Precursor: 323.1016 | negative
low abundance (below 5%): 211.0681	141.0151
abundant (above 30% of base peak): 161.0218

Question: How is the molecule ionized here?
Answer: [M-H]-
Question: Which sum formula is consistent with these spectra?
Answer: C16H15F3N2O2
Question: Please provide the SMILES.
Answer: CC(Oc1ccccc1C(F)(F)F)C(=O)NCc1cccnc1
Question: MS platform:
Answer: Bruker timsTOF Pro 2
Question: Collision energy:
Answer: 40 eV
Question: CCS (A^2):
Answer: 169.9
